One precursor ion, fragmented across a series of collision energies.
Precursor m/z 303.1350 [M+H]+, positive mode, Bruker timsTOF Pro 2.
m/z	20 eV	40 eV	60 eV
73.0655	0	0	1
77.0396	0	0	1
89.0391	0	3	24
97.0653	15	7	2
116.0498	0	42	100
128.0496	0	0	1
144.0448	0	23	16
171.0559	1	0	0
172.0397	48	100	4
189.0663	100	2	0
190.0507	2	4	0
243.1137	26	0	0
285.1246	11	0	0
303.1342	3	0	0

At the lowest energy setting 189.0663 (C10H9N2O2+) is the base peak; at the highest, 116.0498 (C8H6N+) is.
FRAGMENTS: 285.1246 C16H17N2O3+; 243.1137 C14H15N2O2+; 189.0663 C10H9N2O2+; 172.0397 C10H6NO2+; 144.0448 C9H6NO+; 116.0498 C8H6N+; 97.0653 C6H9O+
FORMULA: C16H18N2O4
SMILES: CCC(C)(CC(=O)O)NC(=O)c1coc(-c2ccccc2)n1
